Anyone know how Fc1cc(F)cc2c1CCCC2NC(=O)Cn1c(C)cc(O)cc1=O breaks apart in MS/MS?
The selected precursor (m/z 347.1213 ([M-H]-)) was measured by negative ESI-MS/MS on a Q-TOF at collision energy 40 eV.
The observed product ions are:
347.1222; 36 | 329.1097; 4 | 279.1319; 26 | 265.0796; 20 | 208.0580; 9 | 181.0614; 6 | 164.0357; 100 | 163.0504; 5 | 162.0429; 13 | 160.0568; 37 | 138.0560; 90 | 136.0401; 41 | 127.0360; 7 | 124.0400; 62 | 122.0244; 8 | 120.0446; 11 | 113.0713; 5 | 111.0452; 6 | 96.0460; 55 | 94.0667; 23
